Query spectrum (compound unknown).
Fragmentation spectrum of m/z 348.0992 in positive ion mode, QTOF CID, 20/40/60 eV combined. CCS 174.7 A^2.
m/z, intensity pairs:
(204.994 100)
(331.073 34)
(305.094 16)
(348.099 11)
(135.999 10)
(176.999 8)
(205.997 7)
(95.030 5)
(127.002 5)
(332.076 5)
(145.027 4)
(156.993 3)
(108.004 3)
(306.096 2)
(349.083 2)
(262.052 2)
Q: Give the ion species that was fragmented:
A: [M+H]+
Q: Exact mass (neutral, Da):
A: 347.0915
Q: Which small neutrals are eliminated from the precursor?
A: H3N (ammonia) to 331.073; CHNO (isocyanic acid) to 305.094
Q: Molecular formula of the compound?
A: C14H16F3N3O2S
Q: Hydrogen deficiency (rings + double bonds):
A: 7
Q: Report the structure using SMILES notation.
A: NC(=O)N1CCCN(C(=O)c2ccc(SC(F)(F)F)cc2)CC1
Q: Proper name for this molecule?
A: 4-{4-[(trifluoromethyl)sulfanyl]benzoyl}-1,4-diazepane-1-carboxamide
